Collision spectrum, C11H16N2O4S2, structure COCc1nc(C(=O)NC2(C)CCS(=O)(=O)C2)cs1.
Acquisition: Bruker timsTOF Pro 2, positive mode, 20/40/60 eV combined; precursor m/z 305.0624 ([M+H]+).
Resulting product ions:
71.9907 <4%> [C2H2NS+] 98.0066 <4%> [C4H4NS+] 99.9860 <10%> [C3H2NOS+] 123.0020 <7%> [C5H3N2S+] 133.0329 <4%> [C5H9O2S+] 141.0126 <31%> [C5H5N2OS+] 155.0284 <14%> [C6H7N2OS+] 156.0122 <100%> [C6H6NO2S+] 158.0084 <5%> 173.0388 <14%> [C6H9N2O2S+] 273.0369 <39%> [C10H13N2O3S2+] 305.0633 <29%> [C11H17N2O4S2+]
